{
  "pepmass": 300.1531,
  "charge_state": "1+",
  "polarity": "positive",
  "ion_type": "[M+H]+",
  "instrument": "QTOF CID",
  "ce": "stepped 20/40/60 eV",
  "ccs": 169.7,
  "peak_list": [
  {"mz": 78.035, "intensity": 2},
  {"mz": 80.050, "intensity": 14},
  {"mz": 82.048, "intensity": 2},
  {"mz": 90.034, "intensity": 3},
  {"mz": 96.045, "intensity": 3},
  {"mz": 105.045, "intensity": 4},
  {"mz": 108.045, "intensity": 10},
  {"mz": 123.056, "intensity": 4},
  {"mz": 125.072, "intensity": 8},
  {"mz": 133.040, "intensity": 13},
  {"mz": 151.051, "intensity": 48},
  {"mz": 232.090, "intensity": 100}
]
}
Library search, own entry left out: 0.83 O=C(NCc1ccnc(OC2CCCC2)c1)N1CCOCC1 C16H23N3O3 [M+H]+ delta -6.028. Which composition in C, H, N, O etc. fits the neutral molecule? C14H19F2N3O2. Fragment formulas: 232.090 C9H12F2N3O2+, 151.051 C7H7N2O2+, 105.045 C3H6FN2O+. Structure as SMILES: O=C(NCc1ccnc(OC2CCCC2)c1)NCC(F)F. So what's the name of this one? 1-{[2-(cyclopentyloxy)pyridin-4-yl]methyl}-3-(2,2-difluoroethyl)urea.
